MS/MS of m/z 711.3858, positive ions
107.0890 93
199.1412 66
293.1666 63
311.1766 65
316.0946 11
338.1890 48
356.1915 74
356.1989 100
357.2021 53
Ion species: [2M+H]+. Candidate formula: C20H25N3O3. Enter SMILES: c1(C#N)ccc(CCC(=O)N2CCC(C3CCC(C(N)=O)O3)CC2)cc1. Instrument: Bruker timsTOF Pro 2. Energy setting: 60 eV. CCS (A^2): 243.5.
